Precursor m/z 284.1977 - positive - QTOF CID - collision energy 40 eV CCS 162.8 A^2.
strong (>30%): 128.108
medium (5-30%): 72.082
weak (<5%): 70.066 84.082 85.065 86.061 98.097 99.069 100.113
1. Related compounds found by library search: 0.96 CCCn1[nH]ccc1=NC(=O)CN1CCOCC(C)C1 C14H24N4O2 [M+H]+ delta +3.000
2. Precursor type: [M+H]+
3. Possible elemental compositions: C14H25N3O3 (+2.9 ppm), C12H22FN7 (-5.8 ppm), C9H26ClN7O (+6.0 ppm), C14H28ClF2N (+9.1 ppm); 9 CHNOPSFCl formulas within 10 ppm
4. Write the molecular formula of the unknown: C14H25N3O3
5. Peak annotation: 128.108 C7H14NO+, 98.097 C6H12N+, 86.061 C4H8NO+, 72.082 C4H10N+
6. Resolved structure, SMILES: CC(=O)N1CCN(C(=O)CN2CCOCC(C)C2)CC1
